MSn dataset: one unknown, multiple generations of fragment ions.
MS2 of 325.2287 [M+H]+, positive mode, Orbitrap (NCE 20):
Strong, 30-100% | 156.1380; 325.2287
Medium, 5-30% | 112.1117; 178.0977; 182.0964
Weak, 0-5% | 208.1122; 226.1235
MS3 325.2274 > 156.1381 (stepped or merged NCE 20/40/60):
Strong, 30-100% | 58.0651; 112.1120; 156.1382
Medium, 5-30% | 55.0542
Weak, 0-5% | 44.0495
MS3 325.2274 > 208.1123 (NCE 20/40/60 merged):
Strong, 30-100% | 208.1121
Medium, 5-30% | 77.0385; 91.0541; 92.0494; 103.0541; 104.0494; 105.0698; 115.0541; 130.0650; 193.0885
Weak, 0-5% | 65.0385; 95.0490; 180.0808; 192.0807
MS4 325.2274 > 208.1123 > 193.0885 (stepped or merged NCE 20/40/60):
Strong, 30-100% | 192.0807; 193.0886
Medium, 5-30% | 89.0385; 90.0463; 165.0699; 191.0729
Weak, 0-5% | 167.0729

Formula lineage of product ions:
C21H29N2O+ -(C12H11N)-> C9H18NO+
C21H29N2O+ -(C6H15NO)-> C15H14N+ -(CH3)-> C14H11N+
Give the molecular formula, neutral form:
C21H28N2O
Suggested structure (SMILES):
c1cccc(N(CC(O)CN2CCCCCC2)c2ccccc2)c1
